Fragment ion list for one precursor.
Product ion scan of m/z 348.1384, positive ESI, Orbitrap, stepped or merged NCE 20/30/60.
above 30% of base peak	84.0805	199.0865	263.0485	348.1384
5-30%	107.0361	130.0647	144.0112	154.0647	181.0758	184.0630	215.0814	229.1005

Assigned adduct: [M+H]+. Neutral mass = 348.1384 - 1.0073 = 347.1311 Da.
For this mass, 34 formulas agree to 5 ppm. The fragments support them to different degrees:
C17H19ClFN5 -0.5 ppm, 88%
C9H23ClFN7O2S +1.4 ppm, 81%
C15H15F2N7O +1.5 ppm, 96%
C17H21N3O3S +2.2 ppm, 100%
C9H25N5O5S2 +4.1 ppm, 79%
Most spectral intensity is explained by C17H21N3O3S; it sits at +2.2 ppm with RDBE 9.
Fragment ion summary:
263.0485 C12H11N2O3S+, loss of piperidine (C5H11N)
229.1005 C10H17N2O2S+, loss of C7H5NO
199.0865 C12H11N2O+, loss of C5H11NO2S
184.0630 C11H8N2O+, loss of C6H14NO2S
181.0758 C12H9N2+, loss of C5H13NO3S
144.0112 C5H6NO2S+, loss of C12H16N2O
107.0361 C6H5NO+, loss of C11H17N2O2S
84.0805 C5H10N+, loss of C12H12N2O3S; tetrahydropyridinium (piperidine type)
Suggested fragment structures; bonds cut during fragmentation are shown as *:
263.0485 *S(=O)(=O)c1cc(C(=O)Nc2ccccc2)n(C)c1
229.1005 *c1cc(S(=O)(=O)N2CCCCC2)cn1C
199.0865 *c1cc(C(=O)Nc2ccccc2)n(C)c1
184.0630 *c1cc(C(=O)Nc2ccccc2)n(*)c1
Top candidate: 1-METHYL-N-PHENYL-4-(PIPERIDINE-1-SULFONYL)-1H-PYRROLE-2-CARBOXAMIDE, C17H21N3O3S, SMILES Cn1cc(S(=O)(=O)N2CCCCC2)cc1C(=O)Nc1ccccc1
